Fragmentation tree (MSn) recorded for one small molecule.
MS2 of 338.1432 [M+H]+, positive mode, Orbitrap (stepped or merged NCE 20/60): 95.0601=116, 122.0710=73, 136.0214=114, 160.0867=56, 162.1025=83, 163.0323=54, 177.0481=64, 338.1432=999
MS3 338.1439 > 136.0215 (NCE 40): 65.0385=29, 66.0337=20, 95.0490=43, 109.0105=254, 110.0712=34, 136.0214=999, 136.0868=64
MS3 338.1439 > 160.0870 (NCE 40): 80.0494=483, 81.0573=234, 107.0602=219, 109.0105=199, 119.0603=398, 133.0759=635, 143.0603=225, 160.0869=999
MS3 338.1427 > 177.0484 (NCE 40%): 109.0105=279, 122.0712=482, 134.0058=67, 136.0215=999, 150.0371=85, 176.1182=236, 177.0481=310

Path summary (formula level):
C18H20N5S+ -(C11H14N4)-> C7H6NS+
C18H20N5S+ -(C9H10N2S)-> C9H10N3+
C18H20N5S+ -(C9H11N3)-> C9H9N2S+
- Give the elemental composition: C18H19N5S
- Any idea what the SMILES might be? Cc1ccc(N2CC3CN(c4nc5ccccc5s4)CC3C2)nn1
